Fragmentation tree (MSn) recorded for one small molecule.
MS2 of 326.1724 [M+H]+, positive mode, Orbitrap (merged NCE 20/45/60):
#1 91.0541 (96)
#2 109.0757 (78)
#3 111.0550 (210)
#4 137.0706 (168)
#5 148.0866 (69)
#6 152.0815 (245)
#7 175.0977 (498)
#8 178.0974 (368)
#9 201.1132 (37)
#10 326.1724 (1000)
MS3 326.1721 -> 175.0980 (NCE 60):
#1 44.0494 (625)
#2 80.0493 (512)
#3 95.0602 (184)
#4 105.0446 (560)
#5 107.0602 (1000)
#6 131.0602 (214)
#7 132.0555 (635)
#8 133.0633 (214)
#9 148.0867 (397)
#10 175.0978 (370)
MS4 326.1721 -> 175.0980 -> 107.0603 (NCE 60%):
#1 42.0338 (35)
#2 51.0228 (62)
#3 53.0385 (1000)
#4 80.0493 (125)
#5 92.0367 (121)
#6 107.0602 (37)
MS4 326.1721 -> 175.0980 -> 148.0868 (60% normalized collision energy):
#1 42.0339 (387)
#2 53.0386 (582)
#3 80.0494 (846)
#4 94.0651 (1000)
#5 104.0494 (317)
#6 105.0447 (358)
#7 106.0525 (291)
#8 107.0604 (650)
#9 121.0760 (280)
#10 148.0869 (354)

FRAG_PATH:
C16H20N7O+ -(C7H9N3O)-> C9H11N4+ -(CHN)-> C8H10N3+
1. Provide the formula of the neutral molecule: C16H19N7O
2. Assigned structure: COc1cc(N2CCN(c3ncnc4cc(C)[nH]c34)CC2)ncn1
